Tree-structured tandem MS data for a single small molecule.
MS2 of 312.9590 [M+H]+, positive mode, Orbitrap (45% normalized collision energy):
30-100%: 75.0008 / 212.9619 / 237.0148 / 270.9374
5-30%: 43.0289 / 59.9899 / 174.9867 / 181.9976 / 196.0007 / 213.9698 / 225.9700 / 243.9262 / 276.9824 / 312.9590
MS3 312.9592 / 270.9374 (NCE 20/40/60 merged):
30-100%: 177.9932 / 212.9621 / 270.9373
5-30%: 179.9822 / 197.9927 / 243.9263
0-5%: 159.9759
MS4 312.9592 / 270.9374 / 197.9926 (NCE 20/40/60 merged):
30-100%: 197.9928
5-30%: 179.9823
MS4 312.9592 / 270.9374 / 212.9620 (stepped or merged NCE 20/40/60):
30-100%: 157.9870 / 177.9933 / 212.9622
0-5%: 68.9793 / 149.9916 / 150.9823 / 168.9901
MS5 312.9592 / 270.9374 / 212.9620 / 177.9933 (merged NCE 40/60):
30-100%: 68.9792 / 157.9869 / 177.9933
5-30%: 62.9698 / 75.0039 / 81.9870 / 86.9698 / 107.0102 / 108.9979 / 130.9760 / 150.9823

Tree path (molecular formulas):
C8H5ClF3N4S2+, minus CH2N2 gives C7H3ClF3N2S2+, minus CNS gives C6H3ClF3NS+, minus Cl gives C6H3F3NS+
FORMULA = C8H4ClF3N4S2
SMILES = FC(F)(F)c1cnc(Sc2nnc(N)s2)c(Cl)c1
